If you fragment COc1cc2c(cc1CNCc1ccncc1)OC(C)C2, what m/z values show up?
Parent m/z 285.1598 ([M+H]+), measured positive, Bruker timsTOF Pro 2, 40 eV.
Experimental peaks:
mz,intensity,formula
91.055,38,C7H7+
93.070,6,C7H9+
103.055,6,C8H7+
105.070,5,C8H9+
117.070,11,C9H9+
119.050,25,C8H7O+
119.086,21,C9H11+
121.065,28,C8H9O+
132.058,5,C9H8O+
147.081,100,C10H11O+
149.097,10,C10H13O+
177.092,61,C11H13O2+
